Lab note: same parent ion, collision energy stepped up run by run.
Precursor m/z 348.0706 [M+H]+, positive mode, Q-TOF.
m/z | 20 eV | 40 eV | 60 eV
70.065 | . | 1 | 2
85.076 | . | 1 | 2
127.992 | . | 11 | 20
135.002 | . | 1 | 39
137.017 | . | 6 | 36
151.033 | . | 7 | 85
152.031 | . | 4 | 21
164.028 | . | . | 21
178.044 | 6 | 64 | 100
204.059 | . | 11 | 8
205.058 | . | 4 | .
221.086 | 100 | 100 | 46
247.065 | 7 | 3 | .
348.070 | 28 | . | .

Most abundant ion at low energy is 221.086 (C10H13N4S+); at high energy it is 178.044 (C8H8N3S+).
formula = C13H13N7OS2
smiles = O=C(Nc1cnsn1)N1CCN(c2ncnc3sccc23)CC1
